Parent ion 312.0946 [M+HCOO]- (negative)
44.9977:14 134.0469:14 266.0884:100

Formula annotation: C10H13N5O4. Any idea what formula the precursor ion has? C11H14N5O6-. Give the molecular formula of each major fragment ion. 266.0884 C10H12N5O4-, 134.0469 C5H4N5-. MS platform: Orbitrap ID-X. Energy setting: 15% (normalized).
